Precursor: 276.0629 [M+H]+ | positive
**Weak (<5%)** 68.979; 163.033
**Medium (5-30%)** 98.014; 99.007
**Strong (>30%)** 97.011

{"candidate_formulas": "C13H13N3S2 (+1.9 ppm), C11H15FNO2PS (+4.0 ppm), C7H18ClN3O2S2 (+9.9 ppm); 42 CHNOPSFCl formulas within 10 ppm", "formula": "C13H13N3S2", "precursor_ion": "C13H14N3S2+", "smiles": "Cc1sc2ncnc(NCc3cccs3)c2c1C", "name": "5,6-dimethyl-N-[(thiophen-2-yl)methyl]thieno[2,3-d]pyrimidin-4-amine", "instrument": "Bruker timsTOF Pro 2", "collision_energy": "60 eV", "ccs": "161.5"}
